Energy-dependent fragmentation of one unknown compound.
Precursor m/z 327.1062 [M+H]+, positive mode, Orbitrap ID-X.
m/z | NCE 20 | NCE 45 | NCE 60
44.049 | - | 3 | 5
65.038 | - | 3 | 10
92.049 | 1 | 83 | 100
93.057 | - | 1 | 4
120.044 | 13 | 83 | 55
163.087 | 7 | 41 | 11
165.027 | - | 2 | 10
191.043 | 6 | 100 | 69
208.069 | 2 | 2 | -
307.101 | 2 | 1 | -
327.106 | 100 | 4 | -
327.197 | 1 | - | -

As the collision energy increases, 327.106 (C14H14F3N4O2+) gives way to 92.049 (C6H6N+) as the dominant ion.
FRAGMENTS: 191.043 C7H6F3N2O+; 163.087 C9H11N2O+; 120.044 C7H6NO+; 92.049 C6H6N+
FORMULA: C14H13F3N4O2
SMILES: O=C(Cc1cccnc1)NCCn1nc(C(F)(F)F)ccc1=O
